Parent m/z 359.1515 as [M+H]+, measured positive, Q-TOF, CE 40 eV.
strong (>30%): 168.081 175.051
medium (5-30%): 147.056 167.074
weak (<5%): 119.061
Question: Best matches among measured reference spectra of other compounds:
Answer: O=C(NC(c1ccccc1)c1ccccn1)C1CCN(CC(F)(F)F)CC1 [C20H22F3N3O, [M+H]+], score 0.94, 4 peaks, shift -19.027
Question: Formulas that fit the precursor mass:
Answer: C16H21F3N4S (+0.9 ppm), C21H18N4O2 (+3.5 ppm), C14H28Cl2N2O4 (+4.5 ppm), C11H16F2N10O2 (+4.6 ppm); 76 CHNOPSFCl formulas within 10 ppm
Question: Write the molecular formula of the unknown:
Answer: C21H18N4O2
Question: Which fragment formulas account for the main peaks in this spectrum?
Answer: 175.051 C9H7N2O2+, 168.081 C12H10N+, 167.074 C12H9N+, 147.056 C8H7N2O+, 119.061 C7H7N2+
Question: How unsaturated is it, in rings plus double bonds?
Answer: 15
Question: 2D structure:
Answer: Cn1c(=O)[nH]c2cc(C(=O)NC(c3ccccc3)c3ccccn3)ccc21
Question: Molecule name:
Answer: 1-methyl-2-oxo-N-[phenyl(pyridin-2-yl)methyl]-2,3-dihydro-1H-1,3-benzodiazole-5-carboxamide
